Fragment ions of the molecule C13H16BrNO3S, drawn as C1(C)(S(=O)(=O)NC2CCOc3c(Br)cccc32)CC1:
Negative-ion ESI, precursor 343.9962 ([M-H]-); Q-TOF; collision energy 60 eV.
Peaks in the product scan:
195.9558	3
195.9471	3
195.9408	5	C7H3BrNO-
119.0164	68	C4H7O2S-
89.0262	9
78.9191	100	Br-
63.9631	14	O2S-
